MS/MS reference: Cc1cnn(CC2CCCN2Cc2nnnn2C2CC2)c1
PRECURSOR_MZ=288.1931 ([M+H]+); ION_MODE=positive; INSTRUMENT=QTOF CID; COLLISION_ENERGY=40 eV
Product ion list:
m/z	Int. %	label
84.081	6	C5H10N+
94.065	2	C6H8N+
96.081	100	C6H10N+
178.134	6	C10H16N3+
